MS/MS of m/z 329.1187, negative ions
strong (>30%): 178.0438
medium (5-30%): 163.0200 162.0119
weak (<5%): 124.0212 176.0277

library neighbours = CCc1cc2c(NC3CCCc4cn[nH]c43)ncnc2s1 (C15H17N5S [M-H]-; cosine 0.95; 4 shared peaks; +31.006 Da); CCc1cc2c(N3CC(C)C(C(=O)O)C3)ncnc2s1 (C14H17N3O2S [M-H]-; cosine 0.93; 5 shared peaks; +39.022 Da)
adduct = [M-H]-
neutral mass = 330.1263
candidate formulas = C15H18N6OS (-0.9 ppm), C9H21Cl2FN8 (+2.9 ppm), C17H27ClS2 (+5.2 ppm), C13H25F2O3PS (+9.0 ppm); 64 CHNOPSFCl formulas within 10 ppm
formula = C15H18N6OS
fragments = 178.0438 C8H8N3S-, 162.0119 C7H4N3S-
smiles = CCc1cc2c(NCc3cnc(COC)nc3N)ncnc2s1
instrument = Bruker timsTOF Pro 2
collision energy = 40 eV
ccs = 192.1
